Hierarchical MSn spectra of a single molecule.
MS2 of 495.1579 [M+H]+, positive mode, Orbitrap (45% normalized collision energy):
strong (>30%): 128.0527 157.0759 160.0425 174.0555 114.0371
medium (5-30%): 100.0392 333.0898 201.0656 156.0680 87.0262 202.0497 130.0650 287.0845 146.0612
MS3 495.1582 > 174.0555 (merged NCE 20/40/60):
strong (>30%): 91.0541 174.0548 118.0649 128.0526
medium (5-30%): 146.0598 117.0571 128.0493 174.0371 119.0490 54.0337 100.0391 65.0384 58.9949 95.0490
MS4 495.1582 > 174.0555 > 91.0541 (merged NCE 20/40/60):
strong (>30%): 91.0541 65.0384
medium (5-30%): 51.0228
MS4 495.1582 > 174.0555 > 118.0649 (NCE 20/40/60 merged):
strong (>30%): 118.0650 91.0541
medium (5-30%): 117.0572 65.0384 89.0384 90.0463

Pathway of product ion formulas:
C26H27N2O6S+ -(C16H19NO4S)-> C10H8NO2+ -(C3HNO2)-> C7H7+
C26H27N2O6S+ -(C16H19NO4S)-> C10H8NO2+ -(C2O2)-> C8H8N+
Which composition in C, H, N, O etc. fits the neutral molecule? C26H26N2O6S. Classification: Organic acids and derivatives > Carboxylic acids and derivatives > Amino acids, peptides, and analogues. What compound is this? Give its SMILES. CC1(C)SC2C(NC(=O)C(C(=O)Oc3ccc4c(c3)CCC4)c3ccccc3)C(=O)N2C1C(=O)O. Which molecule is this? Carindacillin.
